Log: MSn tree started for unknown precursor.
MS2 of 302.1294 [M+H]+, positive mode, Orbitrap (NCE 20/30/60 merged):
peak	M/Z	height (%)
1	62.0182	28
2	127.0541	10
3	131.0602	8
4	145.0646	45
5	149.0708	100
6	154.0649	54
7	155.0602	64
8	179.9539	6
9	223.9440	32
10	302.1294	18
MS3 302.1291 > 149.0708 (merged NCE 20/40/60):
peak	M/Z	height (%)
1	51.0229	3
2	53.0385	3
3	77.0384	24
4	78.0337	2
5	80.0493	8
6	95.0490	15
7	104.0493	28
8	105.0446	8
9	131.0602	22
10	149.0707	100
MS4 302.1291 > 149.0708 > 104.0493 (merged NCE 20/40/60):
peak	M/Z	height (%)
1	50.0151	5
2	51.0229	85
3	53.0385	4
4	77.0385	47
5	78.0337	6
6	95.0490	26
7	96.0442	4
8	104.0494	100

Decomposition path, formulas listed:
C19H16N3O+ -(C11H7N)-> C8H9N2O+ -(CH3NO)-> C7H6N+
State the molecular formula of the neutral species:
C19H15N3O
SMILES:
Cc1cc(C)n(N=Cc2ccc3ccccc3c2)c(=O)c1C#N
